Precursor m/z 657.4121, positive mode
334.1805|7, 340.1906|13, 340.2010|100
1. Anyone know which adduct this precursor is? [2M+Na]+
2. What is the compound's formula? C18H27N3O2
3. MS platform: Bruker timsTOF Pro 2
4. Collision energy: 60 eV
5. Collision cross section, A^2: 252.3
